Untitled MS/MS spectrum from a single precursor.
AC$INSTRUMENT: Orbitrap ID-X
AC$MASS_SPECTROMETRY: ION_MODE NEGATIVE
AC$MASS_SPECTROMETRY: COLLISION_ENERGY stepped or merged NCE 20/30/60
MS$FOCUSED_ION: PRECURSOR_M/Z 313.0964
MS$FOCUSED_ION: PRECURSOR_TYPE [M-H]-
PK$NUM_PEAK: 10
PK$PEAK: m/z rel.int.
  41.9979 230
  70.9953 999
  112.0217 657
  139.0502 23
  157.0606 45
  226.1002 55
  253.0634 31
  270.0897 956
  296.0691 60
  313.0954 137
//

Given [M-H]-, one obtains M = 313.0964 + 1.0073 = 314.1037 Da.
How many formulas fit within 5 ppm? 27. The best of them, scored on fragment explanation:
C10H20F2N4OS2 -3.1 ppm, 99%
C12H18N4O4S -3.8 ppm, 100%
C10H17F3N4O2S +4.0 ppm, 66%
On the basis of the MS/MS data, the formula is C12H18N4O4S (-3.8 ppm; 6 rings and double bonds).
Reading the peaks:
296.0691 C12H14N3O4S-, loss of ammonia (H3N)
270.0897 C11H16N3O3S-, loss of isocyanic acid (CHNO)
253.0634 C11H13N2O3S-, loss of CH4N2O
226.1002 C10H16N3OS-, loss of C2HNO3
157.0606 C6H9N2O3-, loss of C6H8N2OS
112.0217 C5H6NS-, loss of C7H11N3O4
41.9979 CNO-, loss of C11H17N3O3S; cyanate
Fragmentation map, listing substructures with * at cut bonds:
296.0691 *C(=O)NCCCC(NC(=O)c1sc(C)nc1C)C(=O)O
270.0897 *NCCCC(NC(=O)c1sc(C)nc1C)C(=O)O
253.0634 *CCCC(NC(=O)c1sc(C)nc1C)C(=O)O
226.1002 *NCCCC(*)NC(=O)c1sc(C)nc1C
Best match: Cc1nc(C)c(C(=O)NC(CCCNC(N)=O)C(=O)O)s1 [C12H18N4O4S]
